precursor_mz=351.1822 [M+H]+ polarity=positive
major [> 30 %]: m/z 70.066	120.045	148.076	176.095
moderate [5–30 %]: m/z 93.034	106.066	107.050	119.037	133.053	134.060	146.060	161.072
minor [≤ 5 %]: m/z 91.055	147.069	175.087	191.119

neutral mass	350.1743
formula	C20H22N4O2
fragments	176.095 C10H12N2O+; 161.072 C9H9N2O+; 148.076 C9H10NO+; 120.045 C7H6NO+; 107.050 C7H7O+; 106.066 C7H8N+; 93.034 C6H5O+; 70.066 C4H8N+
rdbe	12
groups	phenol, tertiary amine, aniline nitrogen, benzene ring, piperazine, pyrimidine
name	2-{[4-(2-hydroxyphenyl)piperazin-1-yl]methyl}-3-methyl-3,4-dihydroquinazolin-4-one
smiles	Cn1c(CN2CCN(c3ccccc3O)CC2)nc2ccccc2c1=O
instrument	Bruker timsTOF Pro 2
collision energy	60 eV
ccs	189.3
